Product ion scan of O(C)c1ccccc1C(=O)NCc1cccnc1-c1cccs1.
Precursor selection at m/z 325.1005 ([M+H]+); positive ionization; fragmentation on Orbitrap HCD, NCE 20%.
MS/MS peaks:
major, above 30% of base peak | 325.100 [C18H17N2O2S+]
moderate, 5-30% | 135.044 [C8H7O2+], 174.037 [C10H8NS+]
